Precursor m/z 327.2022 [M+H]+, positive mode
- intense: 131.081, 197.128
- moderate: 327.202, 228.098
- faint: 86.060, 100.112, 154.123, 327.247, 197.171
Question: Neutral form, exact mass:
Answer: 326.1954
Question: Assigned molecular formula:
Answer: C15H26N4O4
Question: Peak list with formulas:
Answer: 228.098 C9H14N3O4+; 197.128 C10H17N2O2+; 131.081 C5H11N2O2+
Question: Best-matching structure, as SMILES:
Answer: NC(=O)C1CN(C(=O)NCCC(=O)N2CCCCCC2)CCO1
Question: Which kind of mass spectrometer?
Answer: Orbitrap ID-X
Question: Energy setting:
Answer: NCE 20
